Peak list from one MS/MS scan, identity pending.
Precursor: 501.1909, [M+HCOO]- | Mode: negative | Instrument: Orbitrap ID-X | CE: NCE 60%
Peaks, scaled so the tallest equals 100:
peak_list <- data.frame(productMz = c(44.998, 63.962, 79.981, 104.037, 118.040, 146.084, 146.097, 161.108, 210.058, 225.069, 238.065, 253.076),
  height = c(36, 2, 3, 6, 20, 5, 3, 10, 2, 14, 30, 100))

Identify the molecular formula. C22H28N6O3S. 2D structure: CCC(C)n1nnc2cc(S(=O)(=O)N3CCC(C(=O)NCc4cccnc4)CC3)ccc21. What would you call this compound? 1-{[1-(BUTAN-2-YL)-1H-1,2,3-BENZOTRIAZOL-5-YL]SULFONYL}-N-[(PYRIDIN-3-YL)METHYL]PIPERIDINE-4-CARBOXAMIDE.
